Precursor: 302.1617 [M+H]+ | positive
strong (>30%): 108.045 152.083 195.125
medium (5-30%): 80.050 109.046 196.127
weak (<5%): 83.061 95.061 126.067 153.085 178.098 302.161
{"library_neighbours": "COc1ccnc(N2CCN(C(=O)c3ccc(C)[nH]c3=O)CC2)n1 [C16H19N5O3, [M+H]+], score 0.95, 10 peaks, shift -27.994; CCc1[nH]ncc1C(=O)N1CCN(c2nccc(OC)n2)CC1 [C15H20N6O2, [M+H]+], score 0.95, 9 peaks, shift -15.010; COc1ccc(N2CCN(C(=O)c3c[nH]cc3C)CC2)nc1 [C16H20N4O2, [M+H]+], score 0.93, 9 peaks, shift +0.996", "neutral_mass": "301.1539", "formula": "C15H19N5O2", "smiles": "COc1ccnc(N2CCN(C(=O)c3c[nH]cc3C)CC2)n1", "instrument": "Bruker timsTOF Pro 2", "collision_energy": "20/40/60 eV combined", "ccs": "165.0"}
